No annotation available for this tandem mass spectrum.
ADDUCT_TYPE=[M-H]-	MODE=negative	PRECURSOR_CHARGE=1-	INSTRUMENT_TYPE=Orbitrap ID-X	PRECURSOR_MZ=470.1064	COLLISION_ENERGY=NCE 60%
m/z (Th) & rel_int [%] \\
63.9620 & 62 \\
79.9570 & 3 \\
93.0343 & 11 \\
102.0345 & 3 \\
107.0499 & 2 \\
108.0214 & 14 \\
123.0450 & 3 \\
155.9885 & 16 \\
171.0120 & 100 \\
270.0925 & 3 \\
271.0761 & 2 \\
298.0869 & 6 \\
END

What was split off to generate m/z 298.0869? C7H8O3S
So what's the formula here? C27H21NO5S
Total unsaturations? 18
Suggested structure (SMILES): COc1ccc(S(=O)(=O)Nc2cc(-c3c(O)ccc4ccccc34)c(O)c3ccccc23)cc1
